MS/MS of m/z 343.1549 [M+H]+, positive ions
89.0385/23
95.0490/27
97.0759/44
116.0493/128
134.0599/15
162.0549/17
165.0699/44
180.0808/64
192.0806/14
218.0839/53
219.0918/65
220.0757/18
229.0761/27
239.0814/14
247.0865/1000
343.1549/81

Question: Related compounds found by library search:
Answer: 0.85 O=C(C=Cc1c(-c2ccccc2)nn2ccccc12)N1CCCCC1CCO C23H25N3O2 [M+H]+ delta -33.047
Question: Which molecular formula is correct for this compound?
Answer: C21H18N4O
Question: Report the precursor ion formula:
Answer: C21H19N4O+
Question: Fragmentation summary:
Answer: 247.0865 C16H11N2O+; 219.0918 C15H11N2+; 218.0839 C15H10N2+; 97.0759 C5H9N2+
Question: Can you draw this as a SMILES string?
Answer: Cc1cc(C)n(C(=O)c2cnn(-c3ccccc3)c2-c2ccccc2)n1
Question: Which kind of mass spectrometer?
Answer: Orbitrap ID-X
Question: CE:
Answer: NCE 20/30/60 merged
